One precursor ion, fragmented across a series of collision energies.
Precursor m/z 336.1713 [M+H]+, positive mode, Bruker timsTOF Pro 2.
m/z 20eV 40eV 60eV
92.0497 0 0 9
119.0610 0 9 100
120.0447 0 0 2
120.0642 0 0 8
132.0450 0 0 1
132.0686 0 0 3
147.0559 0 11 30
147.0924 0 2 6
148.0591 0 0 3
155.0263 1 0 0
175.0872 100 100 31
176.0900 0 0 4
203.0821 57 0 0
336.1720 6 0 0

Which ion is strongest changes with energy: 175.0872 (C10H11N2O+) at the low end, 119.0610 (C7H7N2+) at the high end.
- Label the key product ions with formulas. 203.0821 C11H11N2O2+; 175.0872 C10H11N2O+; 147.0559 C8H7N2O+; 119.0610 C7H7N2+
- Deduce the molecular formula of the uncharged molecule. C20H21N3O2
- Structural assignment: CCn1c(=O)n(CC(=O)Nc2ccc3c(c2)CCC3)c2ccccc21
- Title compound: N-(2,3-dihydro-1H-inden-5-yl)-2-(3-ethyl-2-oxo-2,3-dihydro-1H-1,3-benzodiazol-1-yl)acetamide
